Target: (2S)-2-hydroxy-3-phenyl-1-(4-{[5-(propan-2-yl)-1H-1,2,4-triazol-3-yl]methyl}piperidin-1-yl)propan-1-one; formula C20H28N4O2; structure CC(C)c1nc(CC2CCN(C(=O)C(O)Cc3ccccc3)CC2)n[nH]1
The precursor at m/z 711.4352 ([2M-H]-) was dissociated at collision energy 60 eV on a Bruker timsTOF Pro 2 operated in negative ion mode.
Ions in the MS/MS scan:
S >30%:
207.162 263.153 355.215
M 5-30%:
190.134 235.156 337.203
